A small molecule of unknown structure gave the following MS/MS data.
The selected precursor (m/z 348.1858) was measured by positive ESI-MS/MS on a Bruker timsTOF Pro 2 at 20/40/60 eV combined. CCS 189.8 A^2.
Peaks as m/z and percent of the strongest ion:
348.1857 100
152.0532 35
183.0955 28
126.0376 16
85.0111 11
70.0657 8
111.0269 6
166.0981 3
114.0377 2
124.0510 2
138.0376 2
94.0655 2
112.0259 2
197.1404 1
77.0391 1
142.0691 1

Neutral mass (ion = [M+H]+): 348.1858 - 1.0073 = 347.1785 Da.
10 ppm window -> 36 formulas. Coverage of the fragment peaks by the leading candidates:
C17H25N5OS +1.6 ppm, 100%
C14H26FN5O2S -1.7 ppm, 100%
C15H30N3O2PS -3.2 ppm, 98%
C16H30ClN3OS -3.7 ppm, 98%
C14H29N5OS2 -8.1 ppm, 100%
C14H29N5OS2 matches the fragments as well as C17H25N5OS; still, the formula is C17H25N5OS (+1.6 ppm, RDBE 8).
Explaining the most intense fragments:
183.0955 C9H15N2S+, loss of C8H11N3O
166.0981 C8H12N3O+, loss of C9H14N2S
152.0532 C8H10NS+, loss of C9H16N4O
126.0376 C6H8NS+, loss of C11H18N4O
111.0269 C6H7S+, loss of C11H19N5O
70.0657 C4H8N+, loss of C13H18N4OS
Structural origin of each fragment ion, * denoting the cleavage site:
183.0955 *N(C)C1CCCc2nc(C)sc21
166.0981 *C(=O)Nc1cn(C)nc1C(C)C
152.0532 *C1CCCc2nc(C)sc21
126.0376 *CCc1nc(C)sc1*
With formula C17H25N5OS, the structure that explains the spectrum is Cc1nc2c(s1)C(N(C)C(=O)Nc1cn(C)nc1C(C)C)CCC2.
